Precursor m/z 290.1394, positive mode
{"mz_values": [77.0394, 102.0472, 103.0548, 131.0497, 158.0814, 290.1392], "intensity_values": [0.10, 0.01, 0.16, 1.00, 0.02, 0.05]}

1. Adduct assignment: [M+H]+
2. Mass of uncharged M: 289.1314
3. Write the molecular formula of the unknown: C16H19NO4
4. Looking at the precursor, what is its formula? C16H20NO4+
5. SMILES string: COC(=O)C1C(O)CCCN1Cc1coc2ccccc12
6. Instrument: Bruker timsTOF Pro 2
7. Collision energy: stepped 20/40/60 eV
8. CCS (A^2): 165.3
